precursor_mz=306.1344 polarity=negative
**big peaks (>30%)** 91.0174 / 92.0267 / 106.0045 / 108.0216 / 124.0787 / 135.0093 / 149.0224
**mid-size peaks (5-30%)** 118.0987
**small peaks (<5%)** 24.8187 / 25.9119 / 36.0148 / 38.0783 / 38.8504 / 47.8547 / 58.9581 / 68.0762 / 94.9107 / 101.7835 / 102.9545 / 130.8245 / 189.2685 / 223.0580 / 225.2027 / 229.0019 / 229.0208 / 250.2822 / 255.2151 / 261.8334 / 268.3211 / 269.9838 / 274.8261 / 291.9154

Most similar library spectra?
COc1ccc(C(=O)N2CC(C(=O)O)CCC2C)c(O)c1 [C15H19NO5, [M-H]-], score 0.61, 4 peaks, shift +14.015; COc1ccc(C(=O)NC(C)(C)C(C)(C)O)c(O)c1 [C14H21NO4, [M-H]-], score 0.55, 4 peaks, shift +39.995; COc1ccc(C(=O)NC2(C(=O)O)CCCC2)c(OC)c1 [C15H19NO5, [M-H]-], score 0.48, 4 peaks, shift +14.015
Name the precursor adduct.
[M-H]-
Formulas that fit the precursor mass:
C16H21NO5 (-1.0 ppm), C14H26FNOS2 (-7.5 ppm), C12H17N7O3 (+7.8 ppm); 25 CHNOPSFCl formulas within 10 ppm
From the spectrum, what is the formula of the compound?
C16H21NO5
Can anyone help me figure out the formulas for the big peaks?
149.0224 C8H5O3-; 108.0216 C6H4O2-; 92.0267 C6H4O-; 91.0174 C6H3O-
What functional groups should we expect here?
carboxylic acid, amide, methoxy, benzene ring
SMILES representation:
COc1ccc(C(=O)NC2CCC(C(=O)O)CC2)c(OC)c1
MS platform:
Bruker timsTOF Pro 2
Which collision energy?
60 eV
Collision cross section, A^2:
199.6
